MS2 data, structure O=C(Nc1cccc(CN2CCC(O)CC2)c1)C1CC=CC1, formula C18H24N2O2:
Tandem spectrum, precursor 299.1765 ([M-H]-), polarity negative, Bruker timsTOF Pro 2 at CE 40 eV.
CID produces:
|peak_mz|RA %|label|
|---|---|---|
|122.072|4||
|132.043|20|C8H6NO-|
|132.057|10|C9H8O-|
|145.076|4|C9H9N2-|
|146.059|5||
|157.040|4|C9H5N2O-|
|159.057|4|C9H7N2O-|
|161.073|4|C9H9N2O-|
|173.063|5||
|173.069|8||
|199.100|15|C13H13NO-|
|205.135|23|C12H17N2O-|
|227.122|7||
|299.177|100|C18H23N2O2-|
Ion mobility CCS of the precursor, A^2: 180.5
